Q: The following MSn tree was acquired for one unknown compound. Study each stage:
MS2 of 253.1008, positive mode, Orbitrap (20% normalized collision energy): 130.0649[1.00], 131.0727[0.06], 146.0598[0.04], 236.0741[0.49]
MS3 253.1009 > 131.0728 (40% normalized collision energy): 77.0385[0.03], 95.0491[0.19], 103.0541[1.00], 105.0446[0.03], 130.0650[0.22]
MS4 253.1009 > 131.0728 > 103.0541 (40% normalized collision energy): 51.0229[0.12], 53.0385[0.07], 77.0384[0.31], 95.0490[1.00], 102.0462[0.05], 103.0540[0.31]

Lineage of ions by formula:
C12H17N2O2S+ -(C3H8NO2S)-> C9H9N+ -(CH2N)-> C8H7+
Question: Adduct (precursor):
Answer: [M+H]+
Question: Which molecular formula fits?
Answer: C12H16N2O2S
Question: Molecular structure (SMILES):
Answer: NC1c2ccccc2CC1NS(=O)(=O)C1CC1
